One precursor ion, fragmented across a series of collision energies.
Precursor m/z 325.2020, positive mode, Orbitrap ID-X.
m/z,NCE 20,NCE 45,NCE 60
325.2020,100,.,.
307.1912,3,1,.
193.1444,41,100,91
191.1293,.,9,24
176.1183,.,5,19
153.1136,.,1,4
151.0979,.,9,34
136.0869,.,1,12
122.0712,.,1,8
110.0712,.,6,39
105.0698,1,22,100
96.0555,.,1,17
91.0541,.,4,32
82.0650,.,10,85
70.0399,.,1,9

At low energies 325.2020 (C19H25N4O+) dominates the spectrum; 105.0698 (C8H9+) does so at high energies.
1. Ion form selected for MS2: [M+H]+
2. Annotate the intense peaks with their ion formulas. 193.1444 C10H17N4+, 191.1293 C10H15N4+, 176.1183 C10H14N3+, 151.0979 C7H11N4+, 136.0869 C7H10N3+, 110.0712 C5H8N3+, 105.0698 C8H9+, 96.0555 C4H6N3+
3. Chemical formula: C19H24N4O
4. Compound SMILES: O=C(CCc1ccccc1)N1CCC(c2nncn2C2CC2)CC1
